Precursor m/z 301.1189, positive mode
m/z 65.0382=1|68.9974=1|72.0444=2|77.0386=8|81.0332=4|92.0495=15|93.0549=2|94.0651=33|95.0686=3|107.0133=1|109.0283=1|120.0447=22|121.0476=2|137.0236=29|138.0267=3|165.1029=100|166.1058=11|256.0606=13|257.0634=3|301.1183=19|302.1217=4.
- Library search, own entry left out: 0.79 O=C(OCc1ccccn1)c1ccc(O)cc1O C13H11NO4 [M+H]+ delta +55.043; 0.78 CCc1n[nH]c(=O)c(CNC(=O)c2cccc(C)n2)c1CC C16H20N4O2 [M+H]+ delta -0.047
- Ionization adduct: [M+H]+
- What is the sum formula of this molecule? C16H16N2O4
- Precursor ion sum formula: C16H17N2O4+
- Write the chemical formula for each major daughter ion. 165.1029 C9H13N2O+; 137.0236 C7H5O3+; 120.0447 C7H6NO+; 94.0651 C6H8N+; 92.0495 C6H6N+
- Structure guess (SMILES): CCNC(=O)c1cccc(NC(=O)c2c(O)cccc2O)c1
- MS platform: Bruker timsTOF Pro 2
- Energy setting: stepped 20/40/60 eV
- Collision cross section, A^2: 174.1
